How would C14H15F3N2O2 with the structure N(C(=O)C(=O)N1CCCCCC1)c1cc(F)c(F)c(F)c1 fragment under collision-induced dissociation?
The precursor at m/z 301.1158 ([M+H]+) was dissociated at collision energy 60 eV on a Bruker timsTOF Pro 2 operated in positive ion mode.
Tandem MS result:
77.0387 ; intensité 0.06
79.0544 ; intensité 0.14
81.0704 ; intensité 0.14
82.0658 ; intensité 0.10
83.0733 ; intensité 0.08
83.0859 ; intensité 0.29
96.0809 ; intensité 0.11
98.0966 ; intensité 1.00
99.0037 ; intensité 0.08
119.0129 ; intensité 0.07
126.0916 ; intensité 0.19
146.0214 ; intensité 0.31
